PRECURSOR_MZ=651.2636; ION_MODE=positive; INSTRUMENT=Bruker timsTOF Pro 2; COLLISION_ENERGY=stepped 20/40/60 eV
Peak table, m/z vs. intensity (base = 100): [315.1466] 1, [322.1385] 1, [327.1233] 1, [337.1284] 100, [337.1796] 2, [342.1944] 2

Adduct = [2M+Na]+
Formula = C16H18N4O3
Rdbe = 10
